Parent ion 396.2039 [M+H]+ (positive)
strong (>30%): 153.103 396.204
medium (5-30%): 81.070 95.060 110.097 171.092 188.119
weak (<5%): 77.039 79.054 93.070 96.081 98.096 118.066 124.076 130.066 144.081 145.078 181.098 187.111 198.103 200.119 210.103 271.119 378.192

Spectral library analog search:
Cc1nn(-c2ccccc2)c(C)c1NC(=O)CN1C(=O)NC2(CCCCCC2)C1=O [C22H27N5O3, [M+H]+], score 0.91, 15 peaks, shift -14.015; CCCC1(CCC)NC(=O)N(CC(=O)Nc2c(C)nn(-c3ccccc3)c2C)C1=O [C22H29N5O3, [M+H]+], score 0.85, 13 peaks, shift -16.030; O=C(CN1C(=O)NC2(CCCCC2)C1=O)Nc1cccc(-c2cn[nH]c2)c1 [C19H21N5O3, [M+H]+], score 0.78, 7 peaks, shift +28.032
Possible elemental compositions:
C21H25N5O3 (+2.2 ppm), C17H29F3N3O2P (+4.2 ppm), C16H25F4N5O2 (+5.5 ppm); 62 CHNOPSFCl formulas within 10 ppm
Formula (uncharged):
C21H25N5O3
Main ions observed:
188.119 C11H14N3+; 153.103 C8H13N2O+; 110.097 C7H12N+
What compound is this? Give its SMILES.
Cc1nn(-c2ccccc2)c(C)c1NC(=O)CN1C(=O)NC2(CCCCC2)C1=O
Which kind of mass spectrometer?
Bruker timsTOF Pro 2
CE:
20/40/60 eV combined
CCS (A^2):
204.9
